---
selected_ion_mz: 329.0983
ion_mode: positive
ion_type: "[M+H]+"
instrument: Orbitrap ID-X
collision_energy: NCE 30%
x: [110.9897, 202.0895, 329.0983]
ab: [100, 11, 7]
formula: C14H20N2O3S2
fragments: 202.0895 C9H16NO2S+, 110.9897 C5H3OS+
rdbe: 6
groups: amide, sulfonamide, piperidine, thiophene
smiles: O=C(NCC1CCN(S(=O)(=O)C2CC2)CC1)c1ccsc1
